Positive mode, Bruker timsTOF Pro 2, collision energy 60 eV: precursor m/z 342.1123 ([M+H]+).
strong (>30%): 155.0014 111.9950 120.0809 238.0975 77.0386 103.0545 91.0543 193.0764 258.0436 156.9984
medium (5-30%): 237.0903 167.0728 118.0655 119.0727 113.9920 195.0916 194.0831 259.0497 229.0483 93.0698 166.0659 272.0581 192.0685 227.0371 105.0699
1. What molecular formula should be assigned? C17H16ClN5O
2. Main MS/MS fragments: 155.0014 C6H4ClN2O+; 120.0809 C8H10N+; 111.9950 C5H3ClN+
3. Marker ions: 91.0543 = benzyl/tropylium; 77.0386 = phenyl
4. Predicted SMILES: NC(=O)c1cnc(NCc2cccc(Cn3ccnc3)c2)c(Cl)c1
